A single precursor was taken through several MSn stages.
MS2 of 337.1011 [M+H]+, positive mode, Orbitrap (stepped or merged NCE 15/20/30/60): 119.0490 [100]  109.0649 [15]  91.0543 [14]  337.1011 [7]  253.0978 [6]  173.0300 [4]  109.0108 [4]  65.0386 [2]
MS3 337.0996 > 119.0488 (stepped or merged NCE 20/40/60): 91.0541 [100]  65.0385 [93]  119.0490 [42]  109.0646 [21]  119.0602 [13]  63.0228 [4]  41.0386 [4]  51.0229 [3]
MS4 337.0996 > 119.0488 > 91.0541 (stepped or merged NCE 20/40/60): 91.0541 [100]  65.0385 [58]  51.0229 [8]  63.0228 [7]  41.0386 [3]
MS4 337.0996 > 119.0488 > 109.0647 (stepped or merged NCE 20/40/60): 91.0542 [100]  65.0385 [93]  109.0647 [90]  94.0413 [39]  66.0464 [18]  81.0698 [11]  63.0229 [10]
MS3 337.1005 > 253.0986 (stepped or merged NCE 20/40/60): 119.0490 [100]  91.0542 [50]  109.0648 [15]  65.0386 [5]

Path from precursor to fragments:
C19H17N2O2S+ -(C11H10N2OS)-> C8H7O+ -(CO)-> C7H7+
C19H17N2O2S+ -(C4H4S)-> C15H13N2O2+
FORMULA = C19H16N2O2S
SMILES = o1cccc1C1=NN(C(=O)c2cccc(C)c2)C(c2cccs2)C1
